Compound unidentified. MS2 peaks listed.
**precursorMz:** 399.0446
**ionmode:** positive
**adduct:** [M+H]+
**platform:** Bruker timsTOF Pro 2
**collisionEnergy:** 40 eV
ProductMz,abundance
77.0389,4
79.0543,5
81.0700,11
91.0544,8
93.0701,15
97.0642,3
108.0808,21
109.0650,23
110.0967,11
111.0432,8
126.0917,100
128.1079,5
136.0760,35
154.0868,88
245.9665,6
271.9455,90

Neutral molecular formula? C16H16Cl2N4O2S
Identify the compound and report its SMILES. O=C(Nc1nnc(-c2cc(Cl)cc(Cl)c2)s1)N1CCC2CCC(O)C21
